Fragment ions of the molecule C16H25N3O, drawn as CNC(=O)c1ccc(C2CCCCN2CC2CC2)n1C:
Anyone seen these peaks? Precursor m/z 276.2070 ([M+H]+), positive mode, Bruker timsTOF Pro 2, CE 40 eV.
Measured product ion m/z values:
191.1179=229, 174.0923=232, 161.1192=62, 160.1130=103, 151.0866=65, 148.1125=999, 146.0966=185, 134.0970=64, 133.0887=117, 132.0812=98, 122.0606=123, 120.0811=365, 117.0700=102, 108.0809=70, 107.0734=216, 105.0700=112, 94.0654=587, 91.0544=65, 82.0656=123, 79.0543=65
